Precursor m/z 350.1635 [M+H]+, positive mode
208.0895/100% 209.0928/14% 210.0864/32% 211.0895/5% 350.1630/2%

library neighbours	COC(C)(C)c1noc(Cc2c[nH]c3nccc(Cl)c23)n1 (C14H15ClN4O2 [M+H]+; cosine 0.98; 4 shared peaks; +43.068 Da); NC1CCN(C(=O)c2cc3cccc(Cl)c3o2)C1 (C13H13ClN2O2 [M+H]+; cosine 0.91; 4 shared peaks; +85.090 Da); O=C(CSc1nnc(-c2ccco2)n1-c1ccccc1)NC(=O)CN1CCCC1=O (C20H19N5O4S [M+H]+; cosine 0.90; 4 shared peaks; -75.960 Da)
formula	C18H24ClN3O2
smiles	CC(C)OCc1noc(CN2CCCCC2c2ccc(Cl)cc2)n1
instrument	Bruker timsTOF Pro 2
collision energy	20 eV
ccs	184.9
